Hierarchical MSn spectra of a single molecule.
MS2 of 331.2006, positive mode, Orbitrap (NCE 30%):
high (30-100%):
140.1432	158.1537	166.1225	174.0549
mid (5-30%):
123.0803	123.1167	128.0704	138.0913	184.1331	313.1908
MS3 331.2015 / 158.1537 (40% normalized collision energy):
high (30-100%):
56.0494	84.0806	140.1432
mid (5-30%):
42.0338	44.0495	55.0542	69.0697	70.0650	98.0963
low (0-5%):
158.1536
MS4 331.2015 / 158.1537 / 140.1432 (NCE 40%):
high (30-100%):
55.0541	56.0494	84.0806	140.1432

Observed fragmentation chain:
C19H27N2O3+, minus C10H7NO2 gives C9H20NO+, minus H2O gives C9H18N+
Ionization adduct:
[M+H]+
Give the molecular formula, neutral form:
C19H26N2O3
Can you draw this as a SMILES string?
c1cc2[nH]c(C(=O)N3CCC(CC(C)(C)O)CC3)cc2cc1OC
